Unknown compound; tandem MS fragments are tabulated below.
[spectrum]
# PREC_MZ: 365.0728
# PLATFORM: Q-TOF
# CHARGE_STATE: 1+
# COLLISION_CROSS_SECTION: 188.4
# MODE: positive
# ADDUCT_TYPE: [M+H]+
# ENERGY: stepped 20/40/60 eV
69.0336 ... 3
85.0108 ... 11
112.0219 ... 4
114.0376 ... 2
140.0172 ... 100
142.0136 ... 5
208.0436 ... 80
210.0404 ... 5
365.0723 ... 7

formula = C17H17ClN2O3S
smiles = N(C(=O)c1sc(NC(=O)C2CC2)cc1C)c1cc(Cl)ccc1OC
